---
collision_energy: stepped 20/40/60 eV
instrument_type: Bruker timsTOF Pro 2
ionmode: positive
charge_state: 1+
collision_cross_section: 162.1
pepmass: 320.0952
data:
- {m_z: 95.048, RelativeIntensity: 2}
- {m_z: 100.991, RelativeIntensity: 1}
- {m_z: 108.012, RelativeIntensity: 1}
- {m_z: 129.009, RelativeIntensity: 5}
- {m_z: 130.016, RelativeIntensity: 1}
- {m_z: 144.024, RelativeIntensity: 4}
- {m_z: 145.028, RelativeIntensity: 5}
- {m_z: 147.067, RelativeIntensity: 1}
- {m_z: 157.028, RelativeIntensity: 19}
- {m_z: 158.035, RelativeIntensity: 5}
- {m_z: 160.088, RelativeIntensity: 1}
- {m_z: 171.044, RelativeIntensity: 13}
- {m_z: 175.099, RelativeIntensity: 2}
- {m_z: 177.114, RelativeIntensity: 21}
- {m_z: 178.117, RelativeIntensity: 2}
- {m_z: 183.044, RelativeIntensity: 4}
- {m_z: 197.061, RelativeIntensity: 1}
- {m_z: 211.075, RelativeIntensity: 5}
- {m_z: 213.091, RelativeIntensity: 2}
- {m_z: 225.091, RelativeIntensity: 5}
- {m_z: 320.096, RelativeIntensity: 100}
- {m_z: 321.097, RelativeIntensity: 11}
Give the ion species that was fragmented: [M+H]+
Molecular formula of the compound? C11H18ClN5O2S
Anyone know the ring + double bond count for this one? 5
Q: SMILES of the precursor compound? CS(=O)(=O)NCC1CCCN(c2ncnc(N)c2Cl)C1
